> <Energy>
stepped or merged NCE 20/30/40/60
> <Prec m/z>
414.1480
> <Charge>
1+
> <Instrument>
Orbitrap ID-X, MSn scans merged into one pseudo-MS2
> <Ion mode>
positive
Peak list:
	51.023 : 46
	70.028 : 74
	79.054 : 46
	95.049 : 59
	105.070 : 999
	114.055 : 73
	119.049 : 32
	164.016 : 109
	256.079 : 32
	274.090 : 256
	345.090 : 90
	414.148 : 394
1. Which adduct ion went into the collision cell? [M+H]+
2. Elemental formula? C21H23N3O4S
3. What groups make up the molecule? amide; sulfone; aniline nitrogen; benzene ring; morpholine
4. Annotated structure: Cc1cccc(CN2N=C(C(=O)N3CCOCC3)S(=O)(=O)c3ccc(C)cc32)c1
